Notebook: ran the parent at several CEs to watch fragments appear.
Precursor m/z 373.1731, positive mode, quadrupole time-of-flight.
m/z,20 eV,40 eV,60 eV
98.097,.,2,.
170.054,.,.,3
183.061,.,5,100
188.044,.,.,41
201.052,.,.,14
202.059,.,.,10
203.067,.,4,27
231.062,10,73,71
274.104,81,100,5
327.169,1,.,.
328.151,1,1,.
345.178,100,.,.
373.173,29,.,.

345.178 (C20H23F2N2O+) dominates at low energy and 183.061 (C13H8F+) at high energy.
What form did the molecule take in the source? [M+H]+. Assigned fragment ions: 345.178 C20H23F2N2O+, 274.104 C16H14F2NO+, 231.062 C14H9F2O+, 203.067 C13H9F2+, 201.052 C13H7F2+, 188.044 C12H6F2+, 183.061 C13H8F+. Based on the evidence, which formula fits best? C21H22F2N2O2. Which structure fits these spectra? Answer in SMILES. Cc1cc(F)ccc1-c1ccc(C(=O)N2CCNC(=O)C2C(C)C)cc1F.
